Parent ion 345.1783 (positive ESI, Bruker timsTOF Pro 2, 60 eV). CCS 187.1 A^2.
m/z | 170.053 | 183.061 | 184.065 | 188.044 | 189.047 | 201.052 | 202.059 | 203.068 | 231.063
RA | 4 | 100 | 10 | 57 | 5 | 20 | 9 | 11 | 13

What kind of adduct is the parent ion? [M+H]+
Molecular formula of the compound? C20H22F2N2O
So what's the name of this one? 1-{2,4'-difluoro-2'-methyl-[1,1'-biphenyl]-4-carbonyl}-2-methylpiperidin-4-amine
Structure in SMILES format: Cc1cc(F)ccc1-c1ccc(C(=O)N2CCC(N)CC2C)cc1F
